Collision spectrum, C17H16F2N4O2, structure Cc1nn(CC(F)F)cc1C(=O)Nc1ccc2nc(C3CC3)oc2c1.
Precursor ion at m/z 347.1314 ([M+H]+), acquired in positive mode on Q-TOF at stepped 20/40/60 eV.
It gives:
80.050[0.04], 106.029[0.03] C6H4NO+, 109.040[0.03] C5H5N2O+, 153.046[0.05] C7H6FN2O+, 173.053[0.41] C7H7F2N2O+, 174.079[0.03], 175.087[0.17] C10H11N2O+, 176.071[0.06], 201.066[0.14] C11H9N2O2+, 347.132[1.00] C17H17F2N4O2+
